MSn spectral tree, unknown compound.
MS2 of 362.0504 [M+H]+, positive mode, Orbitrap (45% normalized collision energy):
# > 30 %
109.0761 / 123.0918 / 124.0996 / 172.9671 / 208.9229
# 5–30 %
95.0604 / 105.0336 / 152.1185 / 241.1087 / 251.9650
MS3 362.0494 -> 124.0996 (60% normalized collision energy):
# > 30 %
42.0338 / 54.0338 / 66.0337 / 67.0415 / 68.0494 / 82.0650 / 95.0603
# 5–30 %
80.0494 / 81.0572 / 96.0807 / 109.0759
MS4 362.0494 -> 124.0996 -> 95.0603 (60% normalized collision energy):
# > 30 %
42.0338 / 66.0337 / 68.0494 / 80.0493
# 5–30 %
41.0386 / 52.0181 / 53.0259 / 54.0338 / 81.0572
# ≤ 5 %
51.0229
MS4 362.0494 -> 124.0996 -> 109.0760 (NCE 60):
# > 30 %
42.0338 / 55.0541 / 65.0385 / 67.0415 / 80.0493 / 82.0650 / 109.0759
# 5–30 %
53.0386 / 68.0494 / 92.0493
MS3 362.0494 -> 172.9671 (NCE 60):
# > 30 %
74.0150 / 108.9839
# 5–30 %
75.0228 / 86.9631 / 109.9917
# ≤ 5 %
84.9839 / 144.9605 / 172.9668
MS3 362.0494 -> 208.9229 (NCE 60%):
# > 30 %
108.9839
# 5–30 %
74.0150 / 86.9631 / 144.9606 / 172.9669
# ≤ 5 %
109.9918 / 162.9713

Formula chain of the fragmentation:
C14H18Cl2N3O2S+ -(C7H6Cl2NO2S)-> C7H12N2+ -(C2H5)-> C5H7N2+
C14H18Cl2N3O2S+ -(C7H6Cl2NO2S)-> C7H12N2+ -(CH3)-> C6H9N2+
C14H18Cl2N3O2S+ -(C8H15N3)-> C6H3Cl2O2S+
Q: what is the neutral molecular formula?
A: C14H17Cl2N3O2S
Q: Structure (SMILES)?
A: CCn1ncc(CN(C)S(=O)(=O)c2cc(Cl)ccc2Cl)c1C
Q: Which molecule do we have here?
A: 2,5-dichloro-N-[(1-ethyl-5-methyl-1H-pyrazol-4-yl)methyl]-N-methylbenzenesulfonamide
